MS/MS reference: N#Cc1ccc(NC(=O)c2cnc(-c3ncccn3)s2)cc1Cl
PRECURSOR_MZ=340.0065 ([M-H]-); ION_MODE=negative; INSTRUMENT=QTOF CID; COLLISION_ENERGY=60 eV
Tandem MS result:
High (>30%): m/z 113.015	86.002	141.009
Mid (5-30%): m/z 148.992	162.009	30.025	162.019	176.987	162.015
CCS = 188.3
